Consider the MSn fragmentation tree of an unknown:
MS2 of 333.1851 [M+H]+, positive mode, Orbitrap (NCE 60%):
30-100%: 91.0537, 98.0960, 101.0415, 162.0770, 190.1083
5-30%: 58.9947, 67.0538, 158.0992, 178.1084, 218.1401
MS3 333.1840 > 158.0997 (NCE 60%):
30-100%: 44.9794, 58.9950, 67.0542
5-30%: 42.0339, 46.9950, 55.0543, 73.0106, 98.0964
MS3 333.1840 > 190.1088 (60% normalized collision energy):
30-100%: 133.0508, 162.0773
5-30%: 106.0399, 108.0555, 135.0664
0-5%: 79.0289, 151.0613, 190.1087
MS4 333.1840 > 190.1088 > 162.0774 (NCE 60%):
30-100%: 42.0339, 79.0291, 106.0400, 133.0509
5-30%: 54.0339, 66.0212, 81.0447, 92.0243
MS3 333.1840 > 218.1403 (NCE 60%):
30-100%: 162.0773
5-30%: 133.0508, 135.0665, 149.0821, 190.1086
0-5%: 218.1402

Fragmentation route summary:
C16H25N6S+ -(C8H9N5)-> C8H16NS+
C16H25N6S+ -(C7H13NS)-> C9H12N5+ -(C2H4)-> C7H8N5+
C16H25N6S+ -(C5H9NS)-> C11H16N5+
Provide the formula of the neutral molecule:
C16H24N6S
Candidate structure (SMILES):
Cn1cnc2c(N3CCCN(C4CCSCC4)CC3)ncnc21
